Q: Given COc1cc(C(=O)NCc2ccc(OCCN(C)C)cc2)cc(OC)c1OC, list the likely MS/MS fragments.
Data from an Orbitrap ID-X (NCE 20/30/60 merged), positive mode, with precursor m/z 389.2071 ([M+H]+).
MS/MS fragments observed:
72.0806:100[C4H10N+] 166.1228:13[C10H16NO+] 195.0655:6[C10H11O4+] 389.2076:5[C21H29N2O5+] 44.0494:4[C2H6N+] 70.0649:4[C4H8N+]
